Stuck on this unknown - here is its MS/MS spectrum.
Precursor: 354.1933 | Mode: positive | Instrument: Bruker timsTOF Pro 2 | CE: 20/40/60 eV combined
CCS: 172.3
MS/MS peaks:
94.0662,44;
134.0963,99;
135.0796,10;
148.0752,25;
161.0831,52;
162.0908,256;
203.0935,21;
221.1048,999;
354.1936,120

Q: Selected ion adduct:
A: [M+H]+
Q: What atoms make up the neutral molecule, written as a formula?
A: C19H23N5O2
Q: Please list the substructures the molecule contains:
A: ester; pyridine; pyrimidine
Q: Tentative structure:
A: C(=O)(CCc1c(C)nc2ncnn2c1C)OC(C)(C)c1ccc(C)nc1
